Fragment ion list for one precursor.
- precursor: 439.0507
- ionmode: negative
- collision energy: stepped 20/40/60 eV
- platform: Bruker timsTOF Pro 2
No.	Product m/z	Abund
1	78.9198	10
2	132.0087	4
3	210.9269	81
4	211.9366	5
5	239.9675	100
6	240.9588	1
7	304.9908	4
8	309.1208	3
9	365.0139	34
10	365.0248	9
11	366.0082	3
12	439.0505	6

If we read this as [M+HCOO]-, the neutral should be 439.0507 - 44.9982 = 394.0525 Da.
The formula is C17H19BrN2O4 (-0.8 ppm, RDBE 9).
Assigned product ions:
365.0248 C16H16BrNO4-, loss of C2H4NO2
365.0139 C15H14BrN2O4-, loss of C3H6O2 (methyl acetate or propionic acid)
304.9908 C13H10BrN2O2-, loss of C5H10O4
239.9675 C9H7BrNO2-, loss of C9H13NO4
211.9366 C7H3BrNO2-, loss of C11H17NO4
78.9198 Br-, loss of C18H20N2O6; bromide
Formula C17H19BrN2O4 - structure CCOc1cc(C#N)cc(Br)c1OCC(=O)N1CC(O)(C2CC2)C1.
